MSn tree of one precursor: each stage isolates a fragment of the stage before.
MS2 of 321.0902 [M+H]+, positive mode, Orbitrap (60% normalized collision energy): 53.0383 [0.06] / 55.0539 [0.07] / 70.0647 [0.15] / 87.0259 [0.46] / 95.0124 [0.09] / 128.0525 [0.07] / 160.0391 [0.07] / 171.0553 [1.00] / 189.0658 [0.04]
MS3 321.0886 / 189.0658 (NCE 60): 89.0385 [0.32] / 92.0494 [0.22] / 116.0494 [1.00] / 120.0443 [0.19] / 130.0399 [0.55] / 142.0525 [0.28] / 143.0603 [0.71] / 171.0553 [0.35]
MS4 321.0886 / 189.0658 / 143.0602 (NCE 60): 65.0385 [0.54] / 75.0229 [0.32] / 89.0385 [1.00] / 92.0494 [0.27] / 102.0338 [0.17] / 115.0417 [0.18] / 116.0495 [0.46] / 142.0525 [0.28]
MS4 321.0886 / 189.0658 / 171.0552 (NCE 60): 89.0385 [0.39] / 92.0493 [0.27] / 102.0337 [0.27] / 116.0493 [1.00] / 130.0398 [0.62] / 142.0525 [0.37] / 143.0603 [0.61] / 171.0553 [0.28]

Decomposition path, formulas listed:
C15H17N2O4S+, minus C5H8O2S gives C10H9N2O2+, minus CH2O2 gives C9H7N2+
C15H17N2O4S+, minus C5H8O2S gives C10H9N2O2+, minus H2O gives C10H7N2O+
FORMULA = C15H16N2O4S
SMILES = CC1(C)SC(CN2C(=O)c3ccccc3C2=O)NC1C(=O)O
